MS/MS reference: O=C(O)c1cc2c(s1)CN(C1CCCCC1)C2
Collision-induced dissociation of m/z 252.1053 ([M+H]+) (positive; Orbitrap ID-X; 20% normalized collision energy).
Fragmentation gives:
83.086 (51, C6H11+), 98.096 (154, C6H12N+), 111.026 (69, C6H7S+), 143.016 (24, C6H7O2S+), 155.016 (999, C7H7O2S+), 170.027 (152, C7H8NO2S+), 252.105 (605, C13H18NO2S+)
